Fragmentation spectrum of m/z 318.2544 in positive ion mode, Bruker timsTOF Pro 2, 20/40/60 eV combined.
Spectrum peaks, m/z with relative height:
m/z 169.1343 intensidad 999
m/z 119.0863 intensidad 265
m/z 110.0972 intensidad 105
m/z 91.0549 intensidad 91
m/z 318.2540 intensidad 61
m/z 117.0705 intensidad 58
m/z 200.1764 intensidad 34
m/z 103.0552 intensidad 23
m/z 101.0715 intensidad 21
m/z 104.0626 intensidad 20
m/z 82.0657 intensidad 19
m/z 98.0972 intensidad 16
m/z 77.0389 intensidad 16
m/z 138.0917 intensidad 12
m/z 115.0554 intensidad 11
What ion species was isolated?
[M+H]+
Proposed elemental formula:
C19H31N3O
2D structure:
CNC(=O)CN1CCC(CN(C)C(C)c2cccc(C)c2)CC1
